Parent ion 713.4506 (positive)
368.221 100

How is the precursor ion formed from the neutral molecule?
[2M+Na]+
Top-ranked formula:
C21H31NO3
Instrument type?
Bruker timsTOF Pro 2
Which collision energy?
40 eV
CCS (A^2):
266.2
